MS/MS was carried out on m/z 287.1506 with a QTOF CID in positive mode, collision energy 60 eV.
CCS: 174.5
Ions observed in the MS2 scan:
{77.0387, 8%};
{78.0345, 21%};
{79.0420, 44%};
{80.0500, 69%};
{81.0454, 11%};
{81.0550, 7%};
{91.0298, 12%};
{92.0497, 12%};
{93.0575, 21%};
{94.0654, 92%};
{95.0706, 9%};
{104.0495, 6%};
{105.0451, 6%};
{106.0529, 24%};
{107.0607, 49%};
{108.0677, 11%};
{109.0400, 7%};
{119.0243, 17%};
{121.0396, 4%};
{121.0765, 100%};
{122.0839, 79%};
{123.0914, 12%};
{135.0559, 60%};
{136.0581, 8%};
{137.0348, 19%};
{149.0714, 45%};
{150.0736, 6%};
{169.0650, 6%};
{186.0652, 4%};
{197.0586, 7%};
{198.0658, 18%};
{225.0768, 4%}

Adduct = [M+H]+
Formula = C15H18N4O2
Smiles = CCOc1ncccc1NC(=O)c1ccc(N(C)C)nc1
